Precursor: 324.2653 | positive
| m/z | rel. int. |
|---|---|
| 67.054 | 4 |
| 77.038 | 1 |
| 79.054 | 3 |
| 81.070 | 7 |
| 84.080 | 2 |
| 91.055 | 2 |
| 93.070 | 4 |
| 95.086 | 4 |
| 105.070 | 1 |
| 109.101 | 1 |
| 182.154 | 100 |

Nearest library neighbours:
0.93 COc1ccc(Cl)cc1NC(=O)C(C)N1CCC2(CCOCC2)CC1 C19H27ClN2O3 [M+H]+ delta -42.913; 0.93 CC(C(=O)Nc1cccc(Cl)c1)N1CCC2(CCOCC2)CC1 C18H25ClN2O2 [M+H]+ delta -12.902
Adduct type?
[M+H]+
Which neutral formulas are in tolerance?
C15H34FN3O3 (-1.2 ppm), C18H33N3O2 (+2.3 ppm), C16H32F3N3 (+9.9 ppm); 7 CHNOPSFCl formulas within 10 ppm
Which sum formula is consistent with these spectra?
C18H33N3O2
Which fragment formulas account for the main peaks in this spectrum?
182.154 C11H20NO+, 95.086 C7H11+, 81.070 C6H9+
Hydrogen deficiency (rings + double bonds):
4
Structure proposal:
CCN1CCN(C(=O)C(C)N2CCC3(CCOCC3)CC2)CC1
MS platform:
Bruker timsTOF Pro 2
Energy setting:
60 eV
CCS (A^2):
185.5
